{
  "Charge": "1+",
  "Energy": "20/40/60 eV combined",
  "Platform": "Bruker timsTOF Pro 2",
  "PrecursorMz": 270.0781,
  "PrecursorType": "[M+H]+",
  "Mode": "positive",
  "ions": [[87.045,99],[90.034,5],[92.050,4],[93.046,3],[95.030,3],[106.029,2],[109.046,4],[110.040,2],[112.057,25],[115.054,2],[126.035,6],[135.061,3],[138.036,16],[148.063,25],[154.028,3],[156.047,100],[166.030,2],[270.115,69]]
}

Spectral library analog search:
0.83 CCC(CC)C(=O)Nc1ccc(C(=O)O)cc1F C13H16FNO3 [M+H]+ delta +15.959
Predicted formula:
C12H12FNO5
What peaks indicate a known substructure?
109.046 = fluorobenzyl
What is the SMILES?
O=C(O)c1ccc(NC(=O)C2COCCO2)c(F)c1
Library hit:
4-(1,4-dioxane-2-amido)-3-fluorobenzoic acid
